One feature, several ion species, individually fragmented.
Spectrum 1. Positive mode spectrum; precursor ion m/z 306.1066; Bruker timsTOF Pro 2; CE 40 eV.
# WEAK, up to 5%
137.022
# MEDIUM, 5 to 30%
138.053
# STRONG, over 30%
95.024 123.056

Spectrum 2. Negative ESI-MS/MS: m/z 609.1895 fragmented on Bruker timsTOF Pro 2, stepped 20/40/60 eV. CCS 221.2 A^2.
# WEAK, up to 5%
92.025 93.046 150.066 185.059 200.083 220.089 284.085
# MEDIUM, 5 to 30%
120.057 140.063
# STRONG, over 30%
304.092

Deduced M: 305.0993 from 306.1066 as [M+H]+, 305.0984 from 609.1895 as [2M-H]-.
- What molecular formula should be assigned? C12H14F3N3O3
- Assign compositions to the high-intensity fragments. from the [2M-H]- precursor, 304.092 C12H13F3N3O3-, 284.085 C12H12F2N3O3-, 200.083 C11H10N3O-, 150.066 C7H8N3O-, 120.057 C6H6N3-
- Compound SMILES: C(=O)(O)C1CN(C(=O)c2cnn(CC)c2)CC1C(F)(F)F
- What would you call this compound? (3S,4S)-1-(1-ethyl-1H-pyrazole-4-carbonyl)-4-(trifluoromethyl)pyrrolidine-3-carboxylic acid
